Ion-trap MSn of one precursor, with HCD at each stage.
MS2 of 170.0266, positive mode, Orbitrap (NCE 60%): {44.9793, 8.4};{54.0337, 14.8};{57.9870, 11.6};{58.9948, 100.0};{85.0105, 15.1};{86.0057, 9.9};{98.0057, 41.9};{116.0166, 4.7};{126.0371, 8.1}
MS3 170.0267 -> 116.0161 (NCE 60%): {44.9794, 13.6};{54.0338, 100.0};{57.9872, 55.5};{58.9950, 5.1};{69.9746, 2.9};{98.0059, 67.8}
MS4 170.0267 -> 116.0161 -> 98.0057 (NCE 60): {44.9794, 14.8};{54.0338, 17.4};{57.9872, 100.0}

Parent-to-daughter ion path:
C7H8NO2S+ -(C3H2O)-> C4H6NOS+ -(H2O)-> C4H4NS+
What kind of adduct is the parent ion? [M+H]+
Which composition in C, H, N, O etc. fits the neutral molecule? C7H7NO2S
Molecular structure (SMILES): O=C(O)c1cnc(C2CC2)s1
